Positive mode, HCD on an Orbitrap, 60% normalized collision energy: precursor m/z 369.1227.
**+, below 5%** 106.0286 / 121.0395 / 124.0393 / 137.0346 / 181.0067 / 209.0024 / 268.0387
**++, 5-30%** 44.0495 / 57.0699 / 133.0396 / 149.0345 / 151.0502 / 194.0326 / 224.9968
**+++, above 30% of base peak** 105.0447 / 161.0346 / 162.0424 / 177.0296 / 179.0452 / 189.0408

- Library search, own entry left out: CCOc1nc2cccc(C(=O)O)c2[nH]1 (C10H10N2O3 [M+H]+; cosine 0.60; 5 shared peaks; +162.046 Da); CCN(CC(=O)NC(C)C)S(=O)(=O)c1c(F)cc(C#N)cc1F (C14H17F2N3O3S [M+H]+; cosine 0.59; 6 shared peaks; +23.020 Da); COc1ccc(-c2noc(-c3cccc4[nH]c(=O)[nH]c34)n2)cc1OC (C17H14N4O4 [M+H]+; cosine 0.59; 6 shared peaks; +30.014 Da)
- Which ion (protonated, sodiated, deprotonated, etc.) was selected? [M+H]+
- Neutral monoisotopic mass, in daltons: 368.1154
- Neutral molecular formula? C15H20N4O5S
- Are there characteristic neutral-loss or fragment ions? 57.0699 = butyl cation
- Translate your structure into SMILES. CC(NS(=O)(=O)c1ccc2[nH]c(=O)c(=O)[nH]c2c1)C(=O)NC(C)(C)C
